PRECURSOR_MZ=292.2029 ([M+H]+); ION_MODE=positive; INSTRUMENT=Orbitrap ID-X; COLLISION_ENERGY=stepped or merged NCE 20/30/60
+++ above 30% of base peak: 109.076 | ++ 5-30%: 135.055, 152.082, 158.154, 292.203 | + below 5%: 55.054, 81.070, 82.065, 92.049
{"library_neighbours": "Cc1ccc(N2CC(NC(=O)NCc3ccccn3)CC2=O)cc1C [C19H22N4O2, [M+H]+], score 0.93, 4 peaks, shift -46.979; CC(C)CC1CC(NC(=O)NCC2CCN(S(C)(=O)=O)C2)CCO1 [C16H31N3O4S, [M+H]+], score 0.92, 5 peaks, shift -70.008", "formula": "C16H25N3O2", "fragments": "158.154 C9H20NO+; 135.055 C7H7N2O+; 109.076 C6H9N2+", "rdbe": "6", "groups": "alcohol, urea, pyridine", "smiles": "Cc1cnccc1NC(=O)NC(C)(CO)C1CCCCC1"}
